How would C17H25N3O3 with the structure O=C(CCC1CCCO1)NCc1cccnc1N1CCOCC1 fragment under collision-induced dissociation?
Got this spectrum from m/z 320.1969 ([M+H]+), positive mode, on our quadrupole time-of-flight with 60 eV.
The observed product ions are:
- moderate, 5 to 30%: 65.039 [C5H5+], 78.035 [C5H4N+], 81.070 [C6H9+], 85.029 [C4H5O2+], 85.053 [C4H7NO+], 94.065 [C6H8N+], 119.061 [C7H7N2+], 131.060 [C8H7N2+], 147.092 [C9H11N2+], 149.071 [C8H9N2O+], 149.108 [C9H13N2+], 165.103 [C9H13N2O+], 177.103 [C10H13N2O+]
- major, over 30%: 92.050 [C6H6N+], 121.077 [C7H9N2+], 133.077 [C8H9N2+]
Ion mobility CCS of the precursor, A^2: 173.4
